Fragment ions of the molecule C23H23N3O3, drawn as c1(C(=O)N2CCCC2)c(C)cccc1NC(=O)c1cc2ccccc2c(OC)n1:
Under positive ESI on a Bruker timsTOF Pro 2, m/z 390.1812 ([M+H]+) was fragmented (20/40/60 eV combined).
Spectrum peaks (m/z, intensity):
M/Z	I(rel)	assignment
319.109	1.00	C19H15N2O3+
158.061	0.59	C10H8NO+
143.037	0.20	C9H5NO+
186.056	0.06	C11H8NO2+
304.086	0.05
72.081	0.03	C4H10N+
160.039	0.02	C9H6NO2+
Collision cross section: 195.5
